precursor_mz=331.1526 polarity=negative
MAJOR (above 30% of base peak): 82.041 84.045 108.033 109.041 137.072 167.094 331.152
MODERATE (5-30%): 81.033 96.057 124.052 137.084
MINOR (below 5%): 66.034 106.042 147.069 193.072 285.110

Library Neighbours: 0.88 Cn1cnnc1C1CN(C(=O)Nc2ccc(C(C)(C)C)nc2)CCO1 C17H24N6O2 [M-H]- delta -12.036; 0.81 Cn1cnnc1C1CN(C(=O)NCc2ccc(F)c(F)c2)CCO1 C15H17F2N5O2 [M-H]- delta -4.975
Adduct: [M-H]-
Candidate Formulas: C15H20N6O3 (+0.6 ppm), C15H20F4N4 (-7.6 ppm), C12H24N6O3S (-9.6 ppm); 44 CHNOPSFCl formulas within 10 ppm
Formula: C15H20N6O3
Precursor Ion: C15H19N6O3-
Smiles: CCOc1ncccc1NC(=O)N1CCOC(c2nncn2C)C1
Name: N-(2-ethoxypyridin-3-yl)-2-(4-methyl-4H-1,2,4-triazol-3-yl)morpholine-4-carboxamide
Instrument: Bruker timsTOF Pro 2
Collision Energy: stepped 20/40/60 eV
Ccs: 179.0
